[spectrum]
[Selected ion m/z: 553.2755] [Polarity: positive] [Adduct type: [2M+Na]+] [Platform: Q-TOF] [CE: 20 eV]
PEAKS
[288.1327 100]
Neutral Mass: 265.1426
Formula: C13H19N3O3
Fragments: 288.1327 C13H19N3NaO3+
